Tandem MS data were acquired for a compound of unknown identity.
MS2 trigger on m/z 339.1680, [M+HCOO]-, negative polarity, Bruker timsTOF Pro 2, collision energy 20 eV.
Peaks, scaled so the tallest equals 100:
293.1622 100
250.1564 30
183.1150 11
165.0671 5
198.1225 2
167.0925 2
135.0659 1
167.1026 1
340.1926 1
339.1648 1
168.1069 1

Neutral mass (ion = [M+HCOO]-): 339.1680 - 44.9982 = 294.1698 Da.
Candidate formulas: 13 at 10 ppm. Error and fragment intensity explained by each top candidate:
C11H23FN4O4 -1.8 ppm, 96%
C14H22N4O3 +2.1 ppm, 99%
C8H23N8O2P +5.6 ppm, 96%
C12H19FN8 -6.4 ppm, 99%
C11H26N4O3S -9.4 ppm, 96%
The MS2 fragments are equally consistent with C14H22N4O3 and with C12H19FN8; C14H22N4O3 is the formula (+2.1 ppm, RDBE 6).
Consistent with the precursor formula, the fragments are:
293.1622 C14H21N4O3-, loss of formic acid from the adduct (CH2O2)
250.1564 C13H20N3O2-, loss of C2H3NO3
183.1150 C9H15N2O2-, loss of C6H8N2O3
165.0671 C8H9N2O2-, loss of C7H14N2O3
Fragment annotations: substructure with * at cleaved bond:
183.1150 *NC(=O)C1CC(=O)N(CC(C)C)C1
Best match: CC(C)CN1CC(C(=O)NCC(C)c2ncon2)CC1=O [C14H22N4O3]
